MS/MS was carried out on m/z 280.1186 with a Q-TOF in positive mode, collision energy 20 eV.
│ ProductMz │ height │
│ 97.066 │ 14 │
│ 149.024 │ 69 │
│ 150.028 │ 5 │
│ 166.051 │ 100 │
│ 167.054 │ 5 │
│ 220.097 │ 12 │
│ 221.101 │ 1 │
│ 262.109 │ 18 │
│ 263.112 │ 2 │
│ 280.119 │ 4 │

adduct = [M+H]+
neutral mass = 279.1107
candidate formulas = C15H21NS2 (-0.8 ppm), C11H18FNO6 (-1.8 ppm), C14H17NO5 (+2.3 ppm), C12H14FN5O2 (-6.6 ppm), C11H21NO5S (-9.7 ppm); 19 CHNOPSFCl formulas within 10 ppm
formula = C14H17NO5
fragments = 262.109 C14H16NO4+; 220.097 C12H14NO3+; 166.051 C8H8NO3+; 149.024 C8H5O3+; 97.066 C6H9O+
smiles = O=C(NC(C)(CC)CC(=O)O)c1cccc2c1OCO2
